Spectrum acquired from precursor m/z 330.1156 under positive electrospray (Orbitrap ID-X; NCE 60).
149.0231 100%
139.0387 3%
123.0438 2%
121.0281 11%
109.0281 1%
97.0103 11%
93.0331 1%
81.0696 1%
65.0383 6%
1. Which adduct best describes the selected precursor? [M+H]+
2. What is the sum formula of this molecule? C18H19NO3S
3. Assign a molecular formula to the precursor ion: C18H20NO3S+
4. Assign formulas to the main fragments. 149.0231 C8H5O3+; 121.0281 C7H5O2+; 97.0103 C5H5S+
5. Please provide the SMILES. O=C(NCC1(c2ccsc2)CCCC1)c1ccc2c(c1)OCO2
